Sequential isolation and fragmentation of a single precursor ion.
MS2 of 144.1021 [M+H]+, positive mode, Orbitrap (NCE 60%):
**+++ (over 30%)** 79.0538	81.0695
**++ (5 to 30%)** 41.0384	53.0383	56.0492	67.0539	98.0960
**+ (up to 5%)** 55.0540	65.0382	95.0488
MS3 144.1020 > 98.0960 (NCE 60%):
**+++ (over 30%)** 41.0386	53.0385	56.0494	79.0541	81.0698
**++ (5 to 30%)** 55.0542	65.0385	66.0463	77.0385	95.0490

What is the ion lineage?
C7H14NO2+ -(CH2O2)-> C6H12N+
Top-ranked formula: C7H13NO2. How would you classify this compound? Carboxylic acids and derivatives. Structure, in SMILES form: NC(C(=O)O)C1CCCC1. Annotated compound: Cyclopentylglycine.
